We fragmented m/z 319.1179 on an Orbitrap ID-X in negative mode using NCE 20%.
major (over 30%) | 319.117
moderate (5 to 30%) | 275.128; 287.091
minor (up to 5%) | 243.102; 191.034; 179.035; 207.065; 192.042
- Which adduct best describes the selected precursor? [M-H]-
- Which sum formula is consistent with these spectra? C17H20O6
- Ion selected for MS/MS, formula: C17H19O6-
- Which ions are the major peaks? 287.091 C16H15O5-; 275.128 C16H19O4-; 243.102 C15H15O3-
- Calc. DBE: 8
- Assign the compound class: Organoheterocyclic compounds > Isocoumarans > Isobenzofuranones
- Give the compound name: mycophenolic acid
- Molecular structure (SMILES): COc1c(C)c2c(c(O)c1CC=C(C)CCC(=O)O)C(=O)OC2
- Name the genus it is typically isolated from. Penicillium
